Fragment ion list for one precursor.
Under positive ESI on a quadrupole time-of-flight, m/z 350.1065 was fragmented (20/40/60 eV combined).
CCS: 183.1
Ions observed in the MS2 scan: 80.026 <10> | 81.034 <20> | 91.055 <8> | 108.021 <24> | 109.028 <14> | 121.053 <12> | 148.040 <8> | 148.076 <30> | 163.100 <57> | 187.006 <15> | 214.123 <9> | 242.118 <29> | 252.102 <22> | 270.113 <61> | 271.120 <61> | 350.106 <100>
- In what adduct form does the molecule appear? [M+H]+
- Proposed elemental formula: C17H19NO5S
- Write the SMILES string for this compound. CC1(C)Cc2cccc(NC(=O)c3ccc(CS(C)(=O)=O)o3)c2O1
